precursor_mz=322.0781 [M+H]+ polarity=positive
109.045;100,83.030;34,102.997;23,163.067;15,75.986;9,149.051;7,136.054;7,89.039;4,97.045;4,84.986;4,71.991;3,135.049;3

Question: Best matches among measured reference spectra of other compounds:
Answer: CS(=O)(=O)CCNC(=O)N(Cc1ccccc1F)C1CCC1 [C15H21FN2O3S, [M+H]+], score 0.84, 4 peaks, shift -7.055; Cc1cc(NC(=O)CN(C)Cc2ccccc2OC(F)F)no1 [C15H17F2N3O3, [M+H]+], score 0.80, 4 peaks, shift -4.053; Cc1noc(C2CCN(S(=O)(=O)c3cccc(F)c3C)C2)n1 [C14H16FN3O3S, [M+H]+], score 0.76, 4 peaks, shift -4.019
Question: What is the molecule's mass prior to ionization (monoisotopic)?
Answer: 321.0696
Question: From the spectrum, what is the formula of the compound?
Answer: C13H12FN5O2S
Question: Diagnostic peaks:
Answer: 109.045 = fluorobenzyl
Question: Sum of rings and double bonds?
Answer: 10
Question: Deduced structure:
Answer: CS(=O)c1nncn1Cc1nc(-c2ccc(C)c(F)c2)no1
Question: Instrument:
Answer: Bruker timsTOF Pro 2
Question: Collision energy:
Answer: 60 eV
Question: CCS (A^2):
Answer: 181.8
